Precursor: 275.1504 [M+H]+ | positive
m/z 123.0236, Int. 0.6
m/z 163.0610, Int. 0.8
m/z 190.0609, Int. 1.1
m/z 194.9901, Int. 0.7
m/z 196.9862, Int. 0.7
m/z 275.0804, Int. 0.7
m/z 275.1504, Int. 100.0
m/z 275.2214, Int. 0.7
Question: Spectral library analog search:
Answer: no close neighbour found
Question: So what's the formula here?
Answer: C14H18N4O2
Question: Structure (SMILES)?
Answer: COc1ccc2nc(C)c(C(=O)N3CCCCC3)n2n1
Question: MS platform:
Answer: Orbitrap ID-X
Question: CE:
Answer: 20% (normalized)
